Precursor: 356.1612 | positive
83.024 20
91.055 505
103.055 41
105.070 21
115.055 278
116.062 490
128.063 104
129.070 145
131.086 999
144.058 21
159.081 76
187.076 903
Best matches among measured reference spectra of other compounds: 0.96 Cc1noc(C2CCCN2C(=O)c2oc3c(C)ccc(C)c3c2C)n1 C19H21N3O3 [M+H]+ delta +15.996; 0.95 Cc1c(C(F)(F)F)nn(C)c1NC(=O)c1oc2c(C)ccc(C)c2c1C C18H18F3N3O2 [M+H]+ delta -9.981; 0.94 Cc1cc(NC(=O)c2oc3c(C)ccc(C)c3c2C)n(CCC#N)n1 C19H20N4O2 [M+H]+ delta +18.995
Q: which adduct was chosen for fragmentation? [M+H]+
Possible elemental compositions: C14H24F3N3O2S (-0.6 ppm), C19H21N3O4 (+2.0 ppm), C15H25F3NO3P (+4.2 ppm), C12H23F6N3S (+6.3 ppm), C16H22F5NO2 (-8.9 ppm); 57 CHNOPSFCl formulas within 10 ppm
Formula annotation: C19H21N3O4
Give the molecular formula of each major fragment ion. 187.076 C12H11O2+; 131.086 C10H11+; 129.070 C10H9+; 116.062 C9H8+; 115.055 C9H7+
Calc. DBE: 11
SMILES: Cc1noc(C2CC(O)CN2C(=O)c2oc3c(C)ccc(C)c3c2C)n1
MS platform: Bruker timsTOF Pro 2
Which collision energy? 60 eV
Collision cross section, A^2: 183.9
